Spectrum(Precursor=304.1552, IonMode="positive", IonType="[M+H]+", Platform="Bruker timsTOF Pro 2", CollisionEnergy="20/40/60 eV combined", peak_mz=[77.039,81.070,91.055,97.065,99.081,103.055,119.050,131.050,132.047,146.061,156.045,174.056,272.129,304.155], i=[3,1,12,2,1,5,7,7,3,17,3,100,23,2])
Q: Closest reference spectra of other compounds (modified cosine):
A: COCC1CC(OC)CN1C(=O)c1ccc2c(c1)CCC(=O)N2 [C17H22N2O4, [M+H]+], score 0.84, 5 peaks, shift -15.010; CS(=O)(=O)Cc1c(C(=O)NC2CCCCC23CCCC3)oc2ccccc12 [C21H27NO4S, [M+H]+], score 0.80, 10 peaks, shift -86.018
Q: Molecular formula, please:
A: C17H21NO4
Q: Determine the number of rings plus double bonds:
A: 8
Q: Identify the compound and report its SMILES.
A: COCc1c(C(=O)NC2(C)CCOCC2)oc2ccccc12
